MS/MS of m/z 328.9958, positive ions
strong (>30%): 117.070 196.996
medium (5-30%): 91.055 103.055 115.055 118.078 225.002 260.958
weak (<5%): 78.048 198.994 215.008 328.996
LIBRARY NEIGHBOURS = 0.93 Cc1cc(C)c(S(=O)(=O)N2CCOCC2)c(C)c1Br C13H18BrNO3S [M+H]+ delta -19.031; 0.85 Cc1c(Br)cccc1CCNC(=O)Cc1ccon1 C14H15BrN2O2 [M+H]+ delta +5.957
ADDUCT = [M+H]+
FORMULA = C12H13BrN2O2S
FRAGMENTS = 260.958 C9H10BrO2S+; 196.996 C9H10Br+; 118.078 C9H10+; 117.070 C9H9+; 115.055 C9H7+
NAME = 1-(3-bromo-2,4,6-trimethylbenzenesulfonyl)-1H-pyrazole
SMILES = Cc1cc(C)c(S(=O)(=O)n2cccn2)c(C)c1Br
INSTRUMENT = Bruker timsTOF Pro 2
COLLISION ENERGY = 20/40/60 eV combined
CCS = 161.6
